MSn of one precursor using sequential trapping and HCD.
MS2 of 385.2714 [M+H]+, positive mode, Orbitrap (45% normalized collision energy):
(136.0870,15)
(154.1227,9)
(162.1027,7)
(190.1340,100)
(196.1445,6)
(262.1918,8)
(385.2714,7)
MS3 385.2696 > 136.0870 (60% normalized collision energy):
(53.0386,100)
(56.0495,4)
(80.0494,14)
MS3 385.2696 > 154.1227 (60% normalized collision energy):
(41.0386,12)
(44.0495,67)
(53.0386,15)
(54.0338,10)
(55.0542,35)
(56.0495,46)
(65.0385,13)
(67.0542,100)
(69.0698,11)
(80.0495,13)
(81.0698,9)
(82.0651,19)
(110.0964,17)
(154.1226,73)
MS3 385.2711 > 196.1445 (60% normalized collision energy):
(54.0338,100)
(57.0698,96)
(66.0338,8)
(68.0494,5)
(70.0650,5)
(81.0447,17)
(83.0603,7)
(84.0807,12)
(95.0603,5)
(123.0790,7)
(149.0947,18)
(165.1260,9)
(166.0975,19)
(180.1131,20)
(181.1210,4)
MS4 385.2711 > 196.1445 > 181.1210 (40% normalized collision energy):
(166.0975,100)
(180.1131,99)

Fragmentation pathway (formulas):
C21H33N6O+ -(C14H23N3O)-> C7H10N3+
C21H33N6O+ -(C11H15N3)-> C10H18N3O+ -(CH3)-> C9H15N3O+
{"formula": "C21H32N6O", "smiles": "CCc1cc(N2CCCC(Nc3cc(COC)nc(C(C)(C)C)n3)C2)ncn1"}
